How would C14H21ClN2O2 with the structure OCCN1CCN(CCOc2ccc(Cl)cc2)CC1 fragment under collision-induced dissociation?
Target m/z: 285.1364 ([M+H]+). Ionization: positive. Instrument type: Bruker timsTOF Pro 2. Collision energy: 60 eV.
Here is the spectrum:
big peaks [above 30% of base peak] | 70.065 [C4H8N+] 91.055 [C7H7+] 99.092 [C5H11N2+]
mid-size peaks [5-30%] | 82.066 [C5H8N+] 83.061 [C4H7N2+] 84.068 [C4H8N2+] 84.081 [C5H10N+] 88.076 [C4H10NO+] 97.077 [C5H9N2+] 111.000 [C6H4Cl+]
small peaks [below 5%] | 68.050 [C4H6N+] 72.081 [C4H10N+] 75.023 [C6H3+] 85.076 [C4H9N2+] 100.077 [C5H10NO+] 111.093 [C6H11N2+] 119.050 [C8H7O+] 120.058 125.109 [C7H13N2+] 155.026 [C8H8ClO+]
Collision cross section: 171.0
